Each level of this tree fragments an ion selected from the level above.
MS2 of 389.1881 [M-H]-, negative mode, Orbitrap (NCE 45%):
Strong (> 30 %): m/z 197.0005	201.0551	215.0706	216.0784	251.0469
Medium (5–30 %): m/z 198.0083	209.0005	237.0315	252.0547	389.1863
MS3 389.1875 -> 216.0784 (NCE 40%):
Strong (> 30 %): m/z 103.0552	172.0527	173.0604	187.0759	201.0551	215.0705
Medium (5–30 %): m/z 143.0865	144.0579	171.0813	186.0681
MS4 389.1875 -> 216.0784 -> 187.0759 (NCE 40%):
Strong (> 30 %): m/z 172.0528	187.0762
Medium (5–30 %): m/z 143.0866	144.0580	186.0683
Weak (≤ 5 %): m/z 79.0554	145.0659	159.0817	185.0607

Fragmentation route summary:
C23H30ClO3- -(C10H18Cl)-> C13H12O3- -(CHO)-> C12H11O2-
{"formula": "C23H31ClO3", "name": "Ilicicolin A", "smiles": "CC(C)=CCCC(C)=CCCC(C)=CCc1c(O)c(Cl)c(C)c(C=O)c1O"}
